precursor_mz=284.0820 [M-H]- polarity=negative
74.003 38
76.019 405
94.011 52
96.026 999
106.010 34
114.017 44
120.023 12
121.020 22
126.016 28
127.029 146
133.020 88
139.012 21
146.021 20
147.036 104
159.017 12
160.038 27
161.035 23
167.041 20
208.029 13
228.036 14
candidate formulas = C9H17ClFN3O4 (+0.4 ppm), C13H11F4N3 (+1.3 ppm), C11H21Cl2NO3 (-2.0 ppm), C17H16ClNO (-9.7 ppm); 30 CHNOPSFCl formulas within 10 ppm
formula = C13H11F4N3
rdbe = 8
groups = pyridine, trifluoromethyl, aryl fluoride
smiles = FC(F)(F)c1ccc(NC(C)c2cncc(F)c2)nc1
instrument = Bruker timsTOF Pro 2
collision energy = 60 eV
ccs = 158.4
